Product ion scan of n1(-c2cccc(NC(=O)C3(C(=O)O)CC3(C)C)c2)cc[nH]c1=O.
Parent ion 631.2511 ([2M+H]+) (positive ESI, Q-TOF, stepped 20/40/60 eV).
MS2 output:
moz: [176.0829, 186.0664, 202.0617, 254.1279, 272.1400, 298.1186, 316.1292, 631.2597]
rel_int: [532, 42, 117, 57, 607, 123, 1000, 22]
CCS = 245.2
